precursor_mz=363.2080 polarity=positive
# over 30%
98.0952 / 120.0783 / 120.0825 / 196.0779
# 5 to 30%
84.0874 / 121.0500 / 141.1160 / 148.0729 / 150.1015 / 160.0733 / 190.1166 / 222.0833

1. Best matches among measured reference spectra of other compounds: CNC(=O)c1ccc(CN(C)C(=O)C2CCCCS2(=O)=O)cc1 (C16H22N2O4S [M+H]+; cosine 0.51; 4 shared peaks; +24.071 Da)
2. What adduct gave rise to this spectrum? [M+Na]+
3. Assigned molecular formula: C18H32N2O2S
4. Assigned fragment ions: 196.0779 C10H14NOS+, 120.0783 C6H11NNa+, 98.0952 C6H12N+
5. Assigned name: 1-(2,3-dimethylpyrrolidin-1-yl)-2-{[2-(2,3-dimethylpyrrolidin-1-yl)-2-oxoethyl]sulfanyl}-2-methylpropan-1-one
6. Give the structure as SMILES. CC1CCN(C(=O)CSC(C)(C)C(=O)N2CCC(C)C2C)C1C
7. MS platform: Bruker timsTOF Pro 2
8. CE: 60 eV
9. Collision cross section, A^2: 191.6
